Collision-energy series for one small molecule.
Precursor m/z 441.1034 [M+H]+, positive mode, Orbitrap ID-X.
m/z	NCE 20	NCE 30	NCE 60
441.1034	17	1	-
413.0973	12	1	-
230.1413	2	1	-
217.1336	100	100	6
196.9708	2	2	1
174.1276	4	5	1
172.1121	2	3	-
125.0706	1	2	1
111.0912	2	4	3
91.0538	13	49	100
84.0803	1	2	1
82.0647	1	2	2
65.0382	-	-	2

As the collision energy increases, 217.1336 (C13H17N2O+) gives way to 91.0538 (C7H7+) as the dominant ion.
- Determine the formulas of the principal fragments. 217.1336 C13H17N2O+, 91.0538 C7H7+
- Which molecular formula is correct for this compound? C20H21BrN6O
- Inferred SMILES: O=C(NC1CCN(Cc2ccccc2)CC1)c1nnn(-c2ccc(Br)cc2)n1
